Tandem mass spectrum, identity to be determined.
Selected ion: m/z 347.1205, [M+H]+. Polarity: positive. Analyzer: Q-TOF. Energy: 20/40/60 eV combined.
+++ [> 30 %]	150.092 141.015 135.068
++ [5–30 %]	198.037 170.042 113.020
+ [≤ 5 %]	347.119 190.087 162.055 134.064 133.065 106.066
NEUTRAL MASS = 346.1129
PRECURSOR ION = C18H17F2N2O3+
FORMULA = C18H16F2N2O3
GROUPS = amide; benzene ring; aryl fluoride
SMILES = O=C(NCC(=O)N(C)c1ccc2c(c1)CCO2)c1ccc(F)c(F)c1
